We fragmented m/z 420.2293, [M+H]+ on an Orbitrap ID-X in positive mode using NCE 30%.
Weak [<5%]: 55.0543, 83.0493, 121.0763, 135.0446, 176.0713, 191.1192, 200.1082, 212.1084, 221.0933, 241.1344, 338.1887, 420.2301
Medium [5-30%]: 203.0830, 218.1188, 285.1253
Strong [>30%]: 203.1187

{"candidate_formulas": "C18H29N9OS (+1.1 ppm), C17H33F4N3O2S (-2.2 ppm), C25H29N3O3 (+2.7 ppm); 44 CHNOPSFCl formulas within 5 ppm", "formula": "C25H29N3O3", "precursor_ion": "C25H30N3O3+", "smiles": "CC(C)c1ccc(NC(=O)C2CC(=O)N(c3cccc(NC(=O)C4CCC4)c3)C2)cc1", "name": "1-(3-CYCLOBUTANEAMIDOPHENYL)-5-OXO-N-[4-(PROPAN-2-YL)PHENYL]PYRROLIDINE-3-CARBOXAMIDE"}
